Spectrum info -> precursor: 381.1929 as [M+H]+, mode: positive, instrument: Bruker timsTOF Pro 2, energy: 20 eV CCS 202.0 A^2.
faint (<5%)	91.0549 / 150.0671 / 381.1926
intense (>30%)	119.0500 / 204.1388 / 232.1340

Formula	C21H24N4O3
Smiles	Cc1ccccc1C(=O)NC(CC(C)C)C(=O)Nc1cnc2onc(C)c2c1
